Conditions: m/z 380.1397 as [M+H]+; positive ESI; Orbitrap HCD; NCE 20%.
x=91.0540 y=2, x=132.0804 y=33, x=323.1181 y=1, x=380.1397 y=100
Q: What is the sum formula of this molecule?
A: C24H17N3O2
Q: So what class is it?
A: Organoheterocyclic compounds / Pyrimidodiazepines
Q: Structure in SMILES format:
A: CN1C(=O)c2ccccc2-n2c(nc3ccccc3c2=O)C1=Cc1ccccc1
Q: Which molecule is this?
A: Benzomalvin B
